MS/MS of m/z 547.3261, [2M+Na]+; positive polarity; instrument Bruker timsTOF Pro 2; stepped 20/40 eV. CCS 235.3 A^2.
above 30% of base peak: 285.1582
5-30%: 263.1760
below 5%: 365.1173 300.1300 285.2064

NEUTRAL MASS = 262.1681
FORMULA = C15H22N2O2
FRAGMENTS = 285.1582 C15H22N2NaO2+
